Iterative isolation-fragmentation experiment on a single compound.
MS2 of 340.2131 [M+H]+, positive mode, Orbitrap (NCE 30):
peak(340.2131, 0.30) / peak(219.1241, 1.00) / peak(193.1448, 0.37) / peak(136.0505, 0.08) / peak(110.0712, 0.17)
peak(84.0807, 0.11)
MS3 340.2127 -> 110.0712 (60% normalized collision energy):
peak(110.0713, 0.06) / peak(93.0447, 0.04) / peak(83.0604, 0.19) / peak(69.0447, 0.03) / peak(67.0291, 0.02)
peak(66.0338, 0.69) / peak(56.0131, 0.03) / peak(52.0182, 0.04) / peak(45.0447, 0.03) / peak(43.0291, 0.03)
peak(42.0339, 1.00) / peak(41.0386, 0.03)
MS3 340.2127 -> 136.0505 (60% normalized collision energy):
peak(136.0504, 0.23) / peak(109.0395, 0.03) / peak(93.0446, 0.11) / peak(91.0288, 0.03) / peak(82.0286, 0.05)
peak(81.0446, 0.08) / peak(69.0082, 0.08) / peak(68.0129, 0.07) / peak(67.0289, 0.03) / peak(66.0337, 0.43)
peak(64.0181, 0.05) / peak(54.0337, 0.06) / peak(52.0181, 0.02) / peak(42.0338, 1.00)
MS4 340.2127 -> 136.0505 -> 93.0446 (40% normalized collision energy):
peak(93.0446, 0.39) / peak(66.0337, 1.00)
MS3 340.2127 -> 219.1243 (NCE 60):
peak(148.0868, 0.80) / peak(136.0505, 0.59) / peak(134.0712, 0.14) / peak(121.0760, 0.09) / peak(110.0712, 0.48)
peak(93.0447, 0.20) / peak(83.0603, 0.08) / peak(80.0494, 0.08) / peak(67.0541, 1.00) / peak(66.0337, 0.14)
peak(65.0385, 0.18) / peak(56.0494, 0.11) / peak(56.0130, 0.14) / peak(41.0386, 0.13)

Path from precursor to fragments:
C19H26N5O+ -(C14H18N2O)-> C5H8N3+
C19H26N5O+ -(C8H11N)-> C11H15N4O+
{"formula": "C19H25N5O", "smiles": "Cc1cc(NC2CCN(C(=O)Nc3ccc(C)c(C)c3)CC2)ncn1", "name": "N-(3,4-Dimethylphenyl)-4-[(6-methylpyrimidin-4-yl)amino]piperidine-1-carboxamide"}
